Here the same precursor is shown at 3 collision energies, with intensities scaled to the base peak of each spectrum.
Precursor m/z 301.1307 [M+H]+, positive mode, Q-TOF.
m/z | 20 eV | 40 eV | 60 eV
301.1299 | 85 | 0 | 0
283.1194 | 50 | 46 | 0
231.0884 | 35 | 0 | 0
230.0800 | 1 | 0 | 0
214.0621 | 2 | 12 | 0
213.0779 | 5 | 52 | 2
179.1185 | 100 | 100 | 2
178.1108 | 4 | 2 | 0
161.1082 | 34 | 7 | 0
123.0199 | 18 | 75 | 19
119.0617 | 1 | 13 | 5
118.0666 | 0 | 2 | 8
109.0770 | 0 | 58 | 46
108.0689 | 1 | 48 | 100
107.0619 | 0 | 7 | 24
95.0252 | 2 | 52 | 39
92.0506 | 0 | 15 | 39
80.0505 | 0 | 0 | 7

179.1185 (C10H15N2O+) is most intense at low collision energy but is overtaken by 108.0689 (C6H8N2+) at high collision energy.
Which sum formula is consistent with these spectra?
C15H16N4O3
Top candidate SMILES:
CC(C)C(=O)Nc1ccc(NC(=O)c2ccc(=O)[nH]n2)cc1
Which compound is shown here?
N-[4-(2-methylpropanamido)phenyl]-6-oxo-1,6-dihydropyridazine-3-carboxamide
